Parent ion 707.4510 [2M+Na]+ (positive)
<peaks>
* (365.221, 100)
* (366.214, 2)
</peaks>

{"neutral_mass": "342.2307", "formula": "C21H30N2O2", "rdbe": "8", "instrument": "Bruker timsTOF Pro 2", "collision_energy": "stepped 20/40/60 eV", "ccs": "271.8"}
